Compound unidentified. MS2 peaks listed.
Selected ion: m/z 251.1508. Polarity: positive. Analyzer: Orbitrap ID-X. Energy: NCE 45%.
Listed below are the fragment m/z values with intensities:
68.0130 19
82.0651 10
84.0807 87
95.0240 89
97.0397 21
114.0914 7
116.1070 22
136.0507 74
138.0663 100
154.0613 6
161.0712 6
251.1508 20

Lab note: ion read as [M+H]+, so M = 251.1508 - 1.0073 = 250.1435 Da.
Searched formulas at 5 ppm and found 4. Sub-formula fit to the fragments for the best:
C12H18N4O2 +2.2 ppm, 100%
C9H19FN4O3 -2.4 ppm, 29%
C10H23N2O3P -4.4 ppm, 29%
best_formula=C12H18N4O2 ppm_error=+2.2 rdbe=6
Major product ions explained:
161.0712 C9H9N2O+, loss of C3H10N2O
138.0663 C6H8N3O+, loss of C6H11NO
136.0507 C6H6N3O+, loss of C6H13NO
116.1070 C6H14NO+, loss of C6H5N3O
114.0914 C6H12NO+, loss of C6H7N3O
84.0807 C5H10N+, loss of C7H9N3O2; tetrahydropyridinium (piperidine type)
82.0651 C5H8N+, loss of C7H11N3O2
68.0130 C3H2NO+, loss of C9H17N3O
Substructures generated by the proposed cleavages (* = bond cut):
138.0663 *C(=O)c1cnc(C)nc1N
136.0507 *C(=O)c1cnc(C)nc1N
116.1070 *N1CCCC(OC)C1
114.0914 *N1CCCC(OC)C1
Answer: 5-(3-methoxypiperidine-1-carbonyl)-2-methylpyrimidin-4-amine; C12H18N4O2; COC1CCCN(C(=O)c2cnc(C)nc2N)C1
